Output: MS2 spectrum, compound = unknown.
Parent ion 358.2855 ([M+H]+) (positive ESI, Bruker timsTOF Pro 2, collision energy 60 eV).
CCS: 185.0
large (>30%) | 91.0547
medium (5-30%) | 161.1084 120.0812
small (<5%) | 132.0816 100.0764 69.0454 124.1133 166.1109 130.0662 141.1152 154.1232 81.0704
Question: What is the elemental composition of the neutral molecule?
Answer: C22H35N3O
Question: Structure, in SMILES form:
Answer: CN(C)C(=O)C1(CNC2CN(Cc3ccccc3)C(C)(C)C2)CCCC1
